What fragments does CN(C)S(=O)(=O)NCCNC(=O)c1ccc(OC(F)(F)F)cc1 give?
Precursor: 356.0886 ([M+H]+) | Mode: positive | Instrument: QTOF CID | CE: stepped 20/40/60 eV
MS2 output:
#m/z	RelativeIntensity	ion
95.0302	17
161.0219	9	C7H4F3O+
189.0173	100
231.0750	32	C10H10F3N2O+
232.0609	24
311.0316	9	C10H10F3N2O4S+
356.0897	7	C12H17F3N3O4S+
Collision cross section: 175.7
